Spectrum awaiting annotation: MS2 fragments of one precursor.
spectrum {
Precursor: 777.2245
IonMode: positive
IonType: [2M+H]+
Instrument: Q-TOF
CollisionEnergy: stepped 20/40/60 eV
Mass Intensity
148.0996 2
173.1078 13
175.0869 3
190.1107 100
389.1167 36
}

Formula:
C19H20N2O5S
Proposed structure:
O=S(=O)(c1ccc(C(=O)OC)cc1)N1CCCc2cccc(NC(C)=O)c21
Proper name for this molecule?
methyl 4-[(8-acetamido-1,2,3,4-tetrahydroquinolin-1-yl)sulfonyl]benzoate
